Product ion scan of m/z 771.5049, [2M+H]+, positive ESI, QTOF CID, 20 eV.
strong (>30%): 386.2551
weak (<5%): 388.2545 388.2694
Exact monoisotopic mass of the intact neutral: 385.2478. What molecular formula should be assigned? C21H31N5O2. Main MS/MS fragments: 386.2551 C21H32N5O2+.
